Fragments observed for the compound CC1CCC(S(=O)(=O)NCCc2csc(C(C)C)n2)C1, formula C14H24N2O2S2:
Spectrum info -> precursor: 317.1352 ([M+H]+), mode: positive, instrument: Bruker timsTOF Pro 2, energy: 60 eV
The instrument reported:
>30%: 127.045 [C6H9NS+] 138.038 [C7H8NS+] 139.045 [C7H9NS+] 142.068 [C7H12NS+] 154.069 [C8H12NS+]
5-30%: 83.086 [C6H11+] 85.011 [C4H5S+] 94.066 108.081 112.022 [C5H6NS+] 126.038 [C6H8NS+] 141.061 [C7H11NS+]
CCS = 172.8
